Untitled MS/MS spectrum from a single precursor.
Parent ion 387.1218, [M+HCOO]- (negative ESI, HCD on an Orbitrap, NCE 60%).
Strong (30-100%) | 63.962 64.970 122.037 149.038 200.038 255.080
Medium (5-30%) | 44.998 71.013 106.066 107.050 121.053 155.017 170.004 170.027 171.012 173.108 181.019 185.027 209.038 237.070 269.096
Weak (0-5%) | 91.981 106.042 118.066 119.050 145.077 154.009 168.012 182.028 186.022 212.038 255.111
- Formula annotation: C15H22N2O5S
- Molecular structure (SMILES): COc1ccc(C)cc1S(=O)(=O)N1CCN(CCC(=O)O)CC1
